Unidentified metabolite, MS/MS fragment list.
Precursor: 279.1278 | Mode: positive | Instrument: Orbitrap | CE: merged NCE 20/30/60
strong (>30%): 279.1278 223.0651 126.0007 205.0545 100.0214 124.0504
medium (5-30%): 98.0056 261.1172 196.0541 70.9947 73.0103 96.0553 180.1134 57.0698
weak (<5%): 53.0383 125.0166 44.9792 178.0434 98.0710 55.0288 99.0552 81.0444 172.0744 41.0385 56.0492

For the [M+H]+ case the neutral comes to 279.1278 - 1.0073 = 278.1205 Da.
5 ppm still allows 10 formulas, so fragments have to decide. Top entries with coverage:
C13H18N4OS +1.4 ppm, 93%
C10H19FN4O2S -2.7 ppm, 49%
C12H20ClFN2O2 +2.8 ppm, 49%
Consensus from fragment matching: C13H18N4OS (+1.4 ppm error, RDBE 7).
My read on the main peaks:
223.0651 C9H11N4OS+, loss of C4H8
205.0545 C9H9N4S+, loss of C4H10O
126.0007 C5H4NOS+, loss of C8H15N3
124.0504 C5H6N3O+, loss of C8H13NS
100.0214 C4H6NS+, loss of C9H13N3O
Fragment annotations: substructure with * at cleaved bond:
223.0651 *n1nc(NC(=O)c2scnc2C)cc1C
126.0007 *C(=O)c1scnc1C
124.0504 *C(=O)Nc1cc(C)n(*)n1
100.0214 *c1scnc1C
Formula C13H18N4OS - structure CCC(C)n1nc(NC(=O)c2scnc2C)cc1C.
